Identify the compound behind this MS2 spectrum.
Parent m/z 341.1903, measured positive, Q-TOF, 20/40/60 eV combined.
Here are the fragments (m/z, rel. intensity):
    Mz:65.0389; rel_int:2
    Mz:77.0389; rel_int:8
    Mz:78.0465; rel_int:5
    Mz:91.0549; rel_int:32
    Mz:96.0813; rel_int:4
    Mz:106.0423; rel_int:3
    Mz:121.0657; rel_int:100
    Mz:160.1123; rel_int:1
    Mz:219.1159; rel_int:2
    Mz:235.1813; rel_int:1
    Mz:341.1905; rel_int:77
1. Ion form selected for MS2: [M+H]+
2. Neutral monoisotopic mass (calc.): 340.1821
3. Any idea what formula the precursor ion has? C17H29N2O3S+
4. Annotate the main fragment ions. 121.0657 C8H9O+, 106.0423 C7H6O+, 96.0813 C6H10N+, 91.0549 C7H7+, 78.0465 C6H6+, 77.0389 C6H5+
5. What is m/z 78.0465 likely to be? C6H6+
6. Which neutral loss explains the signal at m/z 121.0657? C9H20N2O2S
7. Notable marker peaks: 91.0549 = benzyl/tropylium; 77.0389 = phenyl
8. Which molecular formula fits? C17H28N2O3S
9. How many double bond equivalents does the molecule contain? 5
10. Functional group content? methoxy; tertiary amine; sulfonamide; benzene ring; piperidine
11. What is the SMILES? COc1cccc(CN2CCCC(CNS(=O)(=O)C(C)C)C2)c1
12. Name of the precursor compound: N-({1-[(3-methoxyphenyl)methyl]piperidin-3-yl}methyl)propane-2-sulfonamide
